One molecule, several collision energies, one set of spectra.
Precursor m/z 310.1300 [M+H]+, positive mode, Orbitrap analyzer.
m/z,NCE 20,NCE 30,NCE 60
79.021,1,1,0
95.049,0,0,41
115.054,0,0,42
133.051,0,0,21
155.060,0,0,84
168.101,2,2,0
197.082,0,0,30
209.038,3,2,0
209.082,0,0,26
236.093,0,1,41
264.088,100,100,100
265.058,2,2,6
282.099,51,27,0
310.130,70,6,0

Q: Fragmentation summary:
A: 282.099 C14H12N5O2+, 264.088 C14H10N5O+, 236.093 C13H10N5+, 155.060 C10H7N2+
Q: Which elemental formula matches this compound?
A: C16H15N5O2
Q: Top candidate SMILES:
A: CCOC(=O)c1cnn(-c2ccc(-c3ccccc3)nn2)c1N
